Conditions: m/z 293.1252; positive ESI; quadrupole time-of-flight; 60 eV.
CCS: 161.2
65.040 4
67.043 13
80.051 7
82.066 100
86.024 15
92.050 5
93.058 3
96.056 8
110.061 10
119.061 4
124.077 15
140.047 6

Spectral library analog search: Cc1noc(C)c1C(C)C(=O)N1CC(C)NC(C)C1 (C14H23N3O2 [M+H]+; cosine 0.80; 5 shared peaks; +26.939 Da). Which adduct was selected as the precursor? [M+H]+. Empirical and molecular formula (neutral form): C13H16N4O4. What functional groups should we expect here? carboxylic acid, amide, pyrazole. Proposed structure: Cc1noc(C)c1C(C)C(=O)Nc1cnn(CC(=O)O)c1.
